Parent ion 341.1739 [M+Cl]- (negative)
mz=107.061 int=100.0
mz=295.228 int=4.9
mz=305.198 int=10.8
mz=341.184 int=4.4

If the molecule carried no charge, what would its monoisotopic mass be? 306.2056
What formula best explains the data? C16H26N4O2
Top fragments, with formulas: 305.198 C16H25N4O2-, 107.061 C6H7N2-
Identify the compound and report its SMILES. Cc1cc(NC(=O)NCC(C(C)C)N2CCOCC2)ccn1
MS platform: Bruker timsTOF Pro 2
Energy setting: 20/40/60 eV combined
Collision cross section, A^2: 261.9
